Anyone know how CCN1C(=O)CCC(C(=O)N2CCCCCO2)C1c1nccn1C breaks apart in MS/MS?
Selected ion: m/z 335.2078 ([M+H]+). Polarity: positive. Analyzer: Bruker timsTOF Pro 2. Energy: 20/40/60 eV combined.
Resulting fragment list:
234.125[100] "C12H16N3O2+"
335.208[85] "C17H27N4O3+"
133.077[30] "C8H9N2+"
189.067[29] "C10H9N2O2+"
161.072[24] "C9H9N2O+"
290.150[18] "C15H20N3O3+"
152.072[13] "C8H10NO2+"
206.130[10] "C11H16N3O+"
135.092[9] "C8H11N2+"
253.155[9] "C13H21N2O3+"
138.103[8] "C7H12N3+"
98.061[8] "C5H8NO+"
